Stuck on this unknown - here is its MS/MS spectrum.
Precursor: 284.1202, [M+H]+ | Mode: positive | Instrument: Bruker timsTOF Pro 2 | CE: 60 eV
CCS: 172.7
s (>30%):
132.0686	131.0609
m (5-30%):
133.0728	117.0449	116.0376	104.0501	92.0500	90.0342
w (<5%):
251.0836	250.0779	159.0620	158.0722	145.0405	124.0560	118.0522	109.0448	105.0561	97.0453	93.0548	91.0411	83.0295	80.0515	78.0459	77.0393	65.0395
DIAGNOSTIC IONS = 109.0448 = fluorobenzyl
FORMULA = C16H14FN3O
RDBE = 11
GROUPS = amide; benzene ring; imidazole; aryl fluoride
SMILES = Cc1ccc(F)cc1NC(=O)c1ccc2c(c1)ncn2C
NAME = N-(5-fluoro-2-methylphenyl)-1-methyl-1H-1,3-benzodiazole-5-carboxamide
